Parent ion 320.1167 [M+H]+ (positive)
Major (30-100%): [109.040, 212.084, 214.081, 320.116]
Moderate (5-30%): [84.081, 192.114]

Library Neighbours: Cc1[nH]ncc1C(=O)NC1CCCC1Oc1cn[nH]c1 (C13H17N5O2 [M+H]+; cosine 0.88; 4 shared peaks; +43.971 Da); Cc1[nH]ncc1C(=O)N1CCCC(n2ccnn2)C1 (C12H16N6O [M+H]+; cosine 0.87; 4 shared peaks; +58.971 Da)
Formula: C16H18ClN3O2
Precursor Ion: C16H19ClN3O2+
Fragments: 212.084 C11H15ClNO+, 192.114 C10H14N3O+, 109.040 C5H5N2O+, 84.081 C5H10N+
Diagnostic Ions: 84.081 = tetrahydropyridinium (piperidine type)
Smiles: c1cccc(OC2CCN(C(=O)c3cn[nH]c3C)CC2)c1Cl
Instrument: Bruker timsTOF Pro 2
Collision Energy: 20 eV
Ccs: 175.7
